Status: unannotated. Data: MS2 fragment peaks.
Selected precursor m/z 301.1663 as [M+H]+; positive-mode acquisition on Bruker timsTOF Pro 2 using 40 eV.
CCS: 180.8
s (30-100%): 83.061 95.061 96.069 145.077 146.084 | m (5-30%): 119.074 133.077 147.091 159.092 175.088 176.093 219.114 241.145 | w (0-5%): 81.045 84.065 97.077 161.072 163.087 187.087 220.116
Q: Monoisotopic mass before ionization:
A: 300.1586
Q: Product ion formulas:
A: 241.145 C14H17N4+, 175.088 C10H11N2O+, 146.084 C9H10N2+, 145.077 C9H9N2+, 119.074 C8H9N+, 96.069 C5H8N2+, 95.061 C5H7N2+, 83.061 C4H7N2+
Q: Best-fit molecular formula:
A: C16H20N4O2
Q: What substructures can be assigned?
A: lactam; methoxy; aniline nitrogen; benzene ring; imidazole
Q: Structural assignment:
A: COCN1C(=O)CCc2cc(NCc3cncn3C)ccc21
